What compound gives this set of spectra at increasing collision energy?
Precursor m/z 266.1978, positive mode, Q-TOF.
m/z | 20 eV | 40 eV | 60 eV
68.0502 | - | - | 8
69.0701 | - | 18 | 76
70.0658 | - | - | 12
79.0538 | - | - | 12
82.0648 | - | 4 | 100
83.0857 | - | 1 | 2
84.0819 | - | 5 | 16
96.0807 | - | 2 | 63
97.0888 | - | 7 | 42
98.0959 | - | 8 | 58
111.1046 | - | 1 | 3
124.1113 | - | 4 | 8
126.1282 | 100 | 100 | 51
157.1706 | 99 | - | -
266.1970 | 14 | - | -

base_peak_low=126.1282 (C8H16N+); base_peak_high=82.0648 (C5H8N+)
adduct	[M+H]+
fragments	157.1706 C9H21N2+, 126.1282 C8H16N+, 98.0959 C6H12N+, 97.0888 C6H11N+, 96.0807 C6H10N+, 84.0819 C5H10N+, 82.0648 C5H8N+, 79.0538 C6H7+
formula	C13H23N5O
smiles	c1(NC(=O)N(C)C2CCN(CC)CC2C)cn[nH]c1
